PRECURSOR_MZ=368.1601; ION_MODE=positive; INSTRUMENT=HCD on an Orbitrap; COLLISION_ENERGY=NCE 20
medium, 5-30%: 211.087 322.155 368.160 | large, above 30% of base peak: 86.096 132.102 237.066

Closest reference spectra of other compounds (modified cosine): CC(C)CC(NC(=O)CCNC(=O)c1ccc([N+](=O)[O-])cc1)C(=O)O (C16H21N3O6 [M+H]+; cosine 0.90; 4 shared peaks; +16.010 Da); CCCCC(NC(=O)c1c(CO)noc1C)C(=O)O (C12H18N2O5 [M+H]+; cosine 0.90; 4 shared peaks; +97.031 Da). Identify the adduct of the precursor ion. [M+H]+. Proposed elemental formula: C20H21N3O4. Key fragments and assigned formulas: 322.155 C19H20N3O2+; 237.066 C14H9N2O2+; 211.087 C13H11N2O+; 132.102 C6H14NO2+; 86.096 C5H12N+. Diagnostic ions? 86.096 = leucine/isoleucine immonium. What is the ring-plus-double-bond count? 12. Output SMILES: c1c(NC(=O)NC(CC(C)C)C(=O)O)cccc1-c1nc2ccccc2o1.
